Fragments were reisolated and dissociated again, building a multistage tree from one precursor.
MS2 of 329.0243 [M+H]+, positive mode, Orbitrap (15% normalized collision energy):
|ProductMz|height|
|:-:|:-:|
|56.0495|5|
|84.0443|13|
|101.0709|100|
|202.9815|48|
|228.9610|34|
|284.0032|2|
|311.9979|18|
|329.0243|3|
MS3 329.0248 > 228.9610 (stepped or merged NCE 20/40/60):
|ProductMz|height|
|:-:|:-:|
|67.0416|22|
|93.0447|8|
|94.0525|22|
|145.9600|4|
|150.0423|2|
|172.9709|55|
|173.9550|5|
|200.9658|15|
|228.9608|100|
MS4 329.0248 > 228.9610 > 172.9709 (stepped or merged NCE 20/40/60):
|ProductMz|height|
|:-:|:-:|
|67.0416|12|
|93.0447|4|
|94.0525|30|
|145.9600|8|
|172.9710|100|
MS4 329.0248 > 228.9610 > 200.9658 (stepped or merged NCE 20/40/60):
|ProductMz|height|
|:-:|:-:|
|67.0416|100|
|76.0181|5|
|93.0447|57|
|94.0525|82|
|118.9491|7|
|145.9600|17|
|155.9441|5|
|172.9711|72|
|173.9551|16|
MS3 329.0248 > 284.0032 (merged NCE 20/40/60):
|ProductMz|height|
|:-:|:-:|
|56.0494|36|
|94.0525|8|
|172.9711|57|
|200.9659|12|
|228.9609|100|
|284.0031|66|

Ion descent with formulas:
C11H14BrN4O3+ -(C4H8N2O)-> C7H6BrN2O2+ -(C2O2)-> C5H6BrN2+
C11H14BrN4O3+ -(C4H8N2O)-> C7H6BrN2O2+ -(CO)-> C6H6BrN2O+
C11H14BrN4O3+ -(CH3NO)-> C10H11BrN3O2+
1. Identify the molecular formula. C11H13BrN4O3
2. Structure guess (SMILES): Cn1cc(Br)cc(NC(=O)NC2(C(N)=O)CC2)c1=O
